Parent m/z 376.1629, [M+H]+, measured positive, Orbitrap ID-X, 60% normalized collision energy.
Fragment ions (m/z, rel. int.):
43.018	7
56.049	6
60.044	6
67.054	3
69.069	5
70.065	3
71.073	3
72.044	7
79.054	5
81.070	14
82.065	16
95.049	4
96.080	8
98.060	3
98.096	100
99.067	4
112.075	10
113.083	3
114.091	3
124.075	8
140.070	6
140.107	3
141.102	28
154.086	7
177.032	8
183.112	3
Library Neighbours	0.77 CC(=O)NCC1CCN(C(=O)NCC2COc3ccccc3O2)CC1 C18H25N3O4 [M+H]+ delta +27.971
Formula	C17H21F4N3O2
Fragments	177.032 C8H5F4+, 141.102 C7H13N2O+, 124.075 C7H10NO+, 112.075 C6H10NO+, 98.096 C6H12N+, 96.080 C6H10N+, 82.065 C5H8N+, 81.070 C6H9+
Rdbe	7
Smiles	CC(=O)NCC1CCN(C(=O)NCc2ccc(F)cc2C(F)(F)F)CC1
